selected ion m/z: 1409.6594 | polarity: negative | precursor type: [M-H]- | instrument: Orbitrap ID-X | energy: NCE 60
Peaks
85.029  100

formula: C66H106O32
precursor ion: C66H105O32-
fragments: 85.029 C4H5O2-
rdbe: 14
smiles: CC1OC(OC2C(C)OC(OC3C(OC(=O)C45CCC(C)(C)CC4C4=CCC6C7(C)CCC(OC8OC(C(=O)O)C(O)C(O)C8OC8OC(CO)C(O)C(OC9OC(C)C(O)C(O)C9O)C8O)C(C)(CO)C7CCC6(C)C4(C)CC5)OC(CO)C(O)C3O)C(O)C2O)C(O)C(O)C1O
